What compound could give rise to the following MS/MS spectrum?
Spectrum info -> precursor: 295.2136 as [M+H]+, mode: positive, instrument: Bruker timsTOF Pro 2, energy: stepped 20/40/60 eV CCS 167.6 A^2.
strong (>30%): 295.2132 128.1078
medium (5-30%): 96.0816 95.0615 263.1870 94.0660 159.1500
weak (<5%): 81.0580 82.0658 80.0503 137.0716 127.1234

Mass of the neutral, [M+H]+ basis: 295.2136 - 1.0073 = 294.2063 Da
For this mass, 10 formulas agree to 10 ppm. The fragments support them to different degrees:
C12H27FN4O3 -1.3 ppm, 77%
C15H26N4O2 +2.5 ppm, 100%
C13H31N2O3P -3.1 ppm, 70%
C8H23FN10O +7.8 ppm, 99%
Assigned: C15H26N4O2; ppm error +2.5; rings + double bonds 5.
Taking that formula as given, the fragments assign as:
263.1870 C14H23N4O+, loss of methanol (CH4O)
159.1500 C8H19N2O+, loss of C7H8N2O
128.1078 C7H14NO+, loss of C8H13N3O
96.0816 C6H10N+, loss of C9H17N3O2
95.0615 C5H7N2+, loss of C10H20N2O2
94.0660 C6H8N+, loss of C9H19N3O2
81.0580 C5H7N+, loss of C10H20N3O2
Assign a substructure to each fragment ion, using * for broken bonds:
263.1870 *C1CC(CN(C)C(=O)CCc2cnn(C)c2)N(C)C1
159.1500 *N(C)CC1CC(OC)CN1C
128.1078 *CC1CC(OC)CN1C
96.0816 *CC1CC(*)CN1C
Output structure COC1CC(CN(C)C(=O)CCc2cnn(C)c2)N(C)C1, formula C15H26N4O2.
